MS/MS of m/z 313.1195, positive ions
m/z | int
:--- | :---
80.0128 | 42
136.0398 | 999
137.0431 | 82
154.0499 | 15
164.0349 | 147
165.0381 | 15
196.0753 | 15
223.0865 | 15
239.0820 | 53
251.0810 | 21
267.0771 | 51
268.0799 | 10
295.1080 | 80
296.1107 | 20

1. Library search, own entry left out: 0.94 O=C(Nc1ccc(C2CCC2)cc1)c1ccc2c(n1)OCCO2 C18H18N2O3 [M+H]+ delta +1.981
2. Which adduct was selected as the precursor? [M+H]+
3. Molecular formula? C17H16N2O4
4. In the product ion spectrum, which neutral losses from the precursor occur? H2O (water) to 295.1080
5. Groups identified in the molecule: amide; benzene ring; pyridine
6. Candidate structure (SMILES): O=C(Nc1cccc2c1OCCC2)c1ccc2c(n1)OCCO2
7. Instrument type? Bruker timsTOF Pro 2
8. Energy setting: 40 eV
9. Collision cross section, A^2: 171.1
